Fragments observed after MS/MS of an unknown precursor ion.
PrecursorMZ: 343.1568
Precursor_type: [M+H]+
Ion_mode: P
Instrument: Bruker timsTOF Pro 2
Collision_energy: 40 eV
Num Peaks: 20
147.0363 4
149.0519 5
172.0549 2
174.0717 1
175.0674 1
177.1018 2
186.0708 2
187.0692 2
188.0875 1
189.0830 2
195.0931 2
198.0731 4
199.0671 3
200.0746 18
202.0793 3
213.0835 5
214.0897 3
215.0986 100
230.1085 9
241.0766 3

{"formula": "C18H19FN4O2", "smiles": "N#Cc1c(F)cccc1N1CCCC(O)(Cc2nc(C3CC3)no2)C1", "name": "2-{3-[(3-cyclopropyl-1,2,4-oxadiazol-5-yl)methyl]-3-hydroxypiperidin-1-yl}-6-fluorobenzonitrile"}
